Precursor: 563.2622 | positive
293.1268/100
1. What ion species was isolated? [2M+Na]+
2. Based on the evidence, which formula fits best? C16H18N2O2
3. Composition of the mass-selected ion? C32H36N4NaO4+
4. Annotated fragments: 293.1268 C16H18N2NaO2+
5. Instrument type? Bruker timsTOF Pro 2
6. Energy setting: 20 eV
7. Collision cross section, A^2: 224.4
